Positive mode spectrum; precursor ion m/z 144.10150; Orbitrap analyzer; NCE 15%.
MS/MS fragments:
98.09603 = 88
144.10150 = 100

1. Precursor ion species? [M+H]+
2. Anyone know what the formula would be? C7H13NO2
3. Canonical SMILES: O=C(O)C1CCCCCN1
4. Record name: azepane-2-carboxylic acid
